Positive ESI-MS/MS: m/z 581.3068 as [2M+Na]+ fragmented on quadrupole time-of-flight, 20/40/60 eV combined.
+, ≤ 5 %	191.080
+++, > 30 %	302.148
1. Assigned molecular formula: C14H21N3O3
2. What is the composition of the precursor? C28H42N6NaO6+
3. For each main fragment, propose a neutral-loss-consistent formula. 302.148 C14H21N3NaO3+
4. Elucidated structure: CC(NC(=O)NCCCN1CCCC1=O)c1ccco1
